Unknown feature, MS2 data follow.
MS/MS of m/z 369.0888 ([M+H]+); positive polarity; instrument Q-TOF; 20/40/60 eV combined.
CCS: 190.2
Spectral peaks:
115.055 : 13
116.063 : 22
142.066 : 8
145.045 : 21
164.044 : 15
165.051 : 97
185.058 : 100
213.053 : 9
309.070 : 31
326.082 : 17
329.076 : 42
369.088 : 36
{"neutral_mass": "368.0806", "precursor_ion": "C17H16F3N2O2S+", "neutral_losses": "CHNO (isocyanic acid) to 326.082", "formula": "C17H15F3N2O2S", "groups": "amide, benzene ring, thiophene, trifluoromethyl", "smiles": "Cc1sc(C(N)=O)cc1NC(=O)C1(c2cccc(C(F)(F)F)c2)CC1"}
